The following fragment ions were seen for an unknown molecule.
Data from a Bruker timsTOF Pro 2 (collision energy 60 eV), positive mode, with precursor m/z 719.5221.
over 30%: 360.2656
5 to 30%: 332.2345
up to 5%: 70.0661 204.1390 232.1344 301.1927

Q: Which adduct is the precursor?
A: [2M+H]+
Q: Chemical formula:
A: C21H33N3O2
Q: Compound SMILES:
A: CCN(C)C1CCN(C(=O)Cc2ccc(NC(=O)CC(C)(C)C)cc2)C1
